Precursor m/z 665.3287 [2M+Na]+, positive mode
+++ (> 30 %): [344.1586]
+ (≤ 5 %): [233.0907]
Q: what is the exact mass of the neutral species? 321.1689
Composition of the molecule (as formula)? C16H23N3O4
What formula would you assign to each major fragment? 344.1586 C16H23N3NaO4+
Suggested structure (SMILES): O=C(O)CC1CCCN1C(=O)CCc1nc(C2CCCC2)no1
Instrument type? Bruker timsTOF Pro 2
Which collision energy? 40 eV
CCS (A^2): 247.4
